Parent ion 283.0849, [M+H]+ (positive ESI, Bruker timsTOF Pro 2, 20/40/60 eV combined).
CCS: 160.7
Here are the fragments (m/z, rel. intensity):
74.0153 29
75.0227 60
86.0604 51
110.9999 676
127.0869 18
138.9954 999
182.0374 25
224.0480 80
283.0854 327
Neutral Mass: 282.0771
Precursor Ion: C13H16ClN2O3+
Formula: C13H15ClN2O3
Groups: amide; benzene ring; morpholine; aryl chloride
Smiles: CNC(=O)C1CN(C(=O)c2cccc(Cl)c2)CCO1
